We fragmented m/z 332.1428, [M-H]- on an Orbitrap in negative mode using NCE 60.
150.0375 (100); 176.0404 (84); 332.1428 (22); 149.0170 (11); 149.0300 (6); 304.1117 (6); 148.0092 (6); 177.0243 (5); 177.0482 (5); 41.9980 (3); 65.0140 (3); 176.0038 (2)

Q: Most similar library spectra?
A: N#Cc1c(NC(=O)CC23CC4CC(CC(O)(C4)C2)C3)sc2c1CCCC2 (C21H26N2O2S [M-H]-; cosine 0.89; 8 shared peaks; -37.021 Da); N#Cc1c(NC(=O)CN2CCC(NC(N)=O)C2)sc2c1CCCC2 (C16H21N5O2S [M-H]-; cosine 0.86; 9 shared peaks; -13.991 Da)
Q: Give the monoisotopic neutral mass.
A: 333.1511
Q: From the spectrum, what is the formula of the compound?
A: C17H23N3O2S
Q: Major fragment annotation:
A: 304.1117 C15H18N3O2S-, 177.0482 C9H9N2S-, 177.0243 C9H7NOS-, 176.0404 C9H8N2S-, 150.0375 C8H8NS-, 149.0300 C8H7NS-, 149.0170 C7H5N2S-, 148.0092 C7H4N2S-
Q: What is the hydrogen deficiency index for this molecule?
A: 8
Q: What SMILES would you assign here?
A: CC1CN(CC(=O)Nc2sc3c(c2C#N)CCCC3)CC(C)O1
